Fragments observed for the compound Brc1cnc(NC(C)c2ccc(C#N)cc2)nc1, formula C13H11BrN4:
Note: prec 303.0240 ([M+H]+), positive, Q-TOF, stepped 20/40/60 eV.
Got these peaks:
INTENSE (over 30%)	130.0661 [C9H8N+], 173.9673 [C4H5BrN3+]
MODERATE (5 to 30%)	95.0486 [C4H5N3+], 103.0552 [C8H7+], 156.9407 [C4H2BrN2+], 303.0243 [C13H12BrN4+]
FAINT (up to 5%)	77.0393 [C6H5+], 146.9562
